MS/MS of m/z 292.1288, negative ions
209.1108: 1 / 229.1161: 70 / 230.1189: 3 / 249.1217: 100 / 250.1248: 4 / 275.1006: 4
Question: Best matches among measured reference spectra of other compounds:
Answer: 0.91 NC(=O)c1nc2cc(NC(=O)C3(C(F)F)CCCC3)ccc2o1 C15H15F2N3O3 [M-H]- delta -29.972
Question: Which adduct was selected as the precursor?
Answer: [M-H]-
Question: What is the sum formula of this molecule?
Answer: C12H18F3N3O2
Question: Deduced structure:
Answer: NC(=O)NC1(C(=O)NC2CCC(C(F)(F)F)CC2)CC1
Question: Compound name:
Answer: 1-(carbamoylamino)-N-[4-(trifluoromethyl)cyclohexyl]cyclopropane-1-carboxamide
Question: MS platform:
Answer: Bruker timsTOF Pro 2
Question: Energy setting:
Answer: 20 eV
Question: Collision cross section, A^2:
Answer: 165.7
